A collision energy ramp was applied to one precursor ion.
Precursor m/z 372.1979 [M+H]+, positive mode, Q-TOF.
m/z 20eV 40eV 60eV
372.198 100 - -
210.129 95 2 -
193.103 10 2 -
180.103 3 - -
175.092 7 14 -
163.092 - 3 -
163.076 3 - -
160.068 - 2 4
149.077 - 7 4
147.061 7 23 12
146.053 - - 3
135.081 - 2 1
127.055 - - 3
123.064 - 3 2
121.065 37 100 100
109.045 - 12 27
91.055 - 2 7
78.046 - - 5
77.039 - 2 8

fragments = 210.129 C12H17FNO+; 193.103 C12H14FO+; 175.092 C12H12F+; 147.061 C10H8F+; 109.045 C7H6F+
formula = C22H26FNO3
smiles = COc1ccc(CCC(=O)NCC2(c3cccc(F)c3)CCOCC2)cc1
